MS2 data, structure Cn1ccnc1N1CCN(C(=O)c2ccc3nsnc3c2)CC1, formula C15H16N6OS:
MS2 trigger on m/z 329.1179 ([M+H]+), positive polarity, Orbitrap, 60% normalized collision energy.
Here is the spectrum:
#1 110.071	22
#2 124.087	22
#3 135.001	88
#4 153.012	72
#5 162.996	1000
